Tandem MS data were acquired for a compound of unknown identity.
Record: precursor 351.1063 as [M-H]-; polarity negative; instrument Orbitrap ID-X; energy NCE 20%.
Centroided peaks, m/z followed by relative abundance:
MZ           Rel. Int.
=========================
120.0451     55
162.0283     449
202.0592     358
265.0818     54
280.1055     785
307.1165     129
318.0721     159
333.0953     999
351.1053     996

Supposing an [M-H]- ion, M works out to 351.1063 + 1.0073 = 352.1136 Da.
Formula: C16H15F3N4O2, -3.2 ppm, RDBE 10 (one of 48 candidates at 5 ppm).
Can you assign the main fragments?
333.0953 C16H12F3N4O-, loss of water (H2O)
318.0721 C15H9F3N4O-, loss of CH5O
307.1165 C15H14F3N4-, loss of CO2
280.1055 C14H13F3N3-, loss of C2HNO2
202.0592 C8H7F3N3-, loss of C8H7NO2
162.0283 C5H3F3N3-, loss of C11H11NO2
120.0451 C7H6NO-, loss of C9H8F3N3O
Which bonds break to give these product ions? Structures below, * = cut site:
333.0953 *NC(=O)c1cccc2c1CN(c1cnc(C(F)(F)F)cn1)C2(C)C
202.0592 *N(c1cnc(C(F)(F)F)cn1)C(*)(C)C
162.0283 *N(*)c1cnc(C(F)(F)F)cn1
Our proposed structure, CC1(C)c2cccc(C(=O)NO)c2CN1c1cnc(C(F)(F)F)cn1, matches the formula C16H15F3N4O2.
